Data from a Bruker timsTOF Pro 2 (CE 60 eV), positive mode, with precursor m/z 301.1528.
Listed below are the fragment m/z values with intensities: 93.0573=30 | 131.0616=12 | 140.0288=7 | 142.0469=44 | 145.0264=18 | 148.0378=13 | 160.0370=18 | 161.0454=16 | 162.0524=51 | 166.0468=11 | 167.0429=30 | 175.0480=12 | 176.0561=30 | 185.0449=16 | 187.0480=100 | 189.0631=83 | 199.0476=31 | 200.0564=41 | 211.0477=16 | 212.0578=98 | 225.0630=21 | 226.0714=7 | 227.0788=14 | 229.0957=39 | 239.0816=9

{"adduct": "[M+H]+", "neutral_mass": "300.1449", "fragments": "212.0578 C10H7F3N2+; 200.0564 C9H7F3N2+; 189.0631 C8H8F3N2+; 187.0480 C8H6F3N2+; 162.0524 C7H7F3N+", "formula": "C15H19F3N2O", "rdbe": "6", "groups": "amide, aniline nitrogen, benzene ring, pyrrolidine, trifluoromethyl", "smiles": "CC(C)C(=O)Nc1cc(C(F)(F)F)ccc1N1CCCC1"}
